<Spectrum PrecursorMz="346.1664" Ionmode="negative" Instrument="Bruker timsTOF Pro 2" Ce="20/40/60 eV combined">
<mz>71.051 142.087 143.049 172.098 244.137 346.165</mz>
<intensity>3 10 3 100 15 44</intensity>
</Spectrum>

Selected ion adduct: [M-H]-. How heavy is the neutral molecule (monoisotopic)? 347.1733. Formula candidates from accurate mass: C19H25NO5 (+1.2 ppm), C17H27F2NO2S (+1.8 ppm), C20H21N5O (-2.7 ppm), C9H24ClF2N9O (-6.8 ppm), C23H25NS (+8.4 ppm); 41 CHNOPSFCl formulas within 10 ppm. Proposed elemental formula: C19H25NO5. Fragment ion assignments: 172.098 C8H14NO3-; 143.049 C10H7O-; 142.087 C7H12NO2-; 71.051 C4H7O-. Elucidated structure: O=C(O)CCN(C(=O)CC1OCCc2ccccc21)C1CCOCC1.
